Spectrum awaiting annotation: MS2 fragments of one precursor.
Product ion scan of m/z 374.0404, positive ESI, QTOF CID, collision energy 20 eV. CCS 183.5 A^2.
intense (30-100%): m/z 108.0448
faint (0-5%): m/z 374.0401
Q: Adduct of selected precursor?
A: [M+H]+
Q: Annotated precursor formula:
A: C14H17ClN3O3S2+
Q: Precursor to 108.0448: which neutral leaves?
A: C8H11ClN2O2S2
Q: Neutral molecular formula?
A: C14H16ClN3O3S2
Q: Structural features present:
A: amide; sulfonamide; piperazine; thiophene; aryl chloride
Q: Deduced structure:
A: Cn1ccc(C(=O)N2CCN(S(=O)(=O)c3ccc(Cl)s3)CC2)c1
